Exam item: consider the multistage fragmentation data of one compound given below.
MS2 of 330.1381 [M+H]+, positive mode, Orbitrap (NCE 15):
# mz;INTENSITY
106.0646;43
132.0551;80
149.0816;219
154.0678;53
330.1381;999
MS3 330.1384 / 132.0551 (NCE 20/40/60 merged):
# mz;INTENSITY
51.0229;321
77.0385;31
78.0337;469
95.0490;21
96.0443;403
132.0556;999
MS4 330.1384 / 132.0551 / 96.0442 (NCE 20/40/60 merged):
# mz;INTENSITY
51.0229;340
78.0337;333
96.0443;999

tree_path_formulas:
C16H20N5OS+, minus C9H14N2OS gives C7H6N3+
Molecular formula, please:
C16H19N5OS
What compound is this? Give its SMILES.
CSCCC(C(=O)NCc1nnc2ccccn12)n1cccc1
